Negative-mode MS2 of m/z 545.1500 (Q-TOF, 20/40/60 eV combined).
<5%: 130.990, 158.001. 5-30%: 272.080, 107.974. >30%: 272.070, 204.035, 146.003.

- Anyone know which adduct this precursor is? [2M-H]-
- Deduce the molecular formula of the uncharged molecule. C10H15N3O4S
- Fragmentation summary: 272.070 C10H14N3O4S-; 146.003 C3H4N3O2S-; 130.990 C3H3N2O2S-
- Putative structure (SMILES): S(=O)(=O)(NCC1(C(=O)O)CCCC1)c1c[nH]cn1
- Identify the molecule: 1-[(1H-imidazole-4-sulfonamido)methyl]cyclopentane-1-carboxylic acid
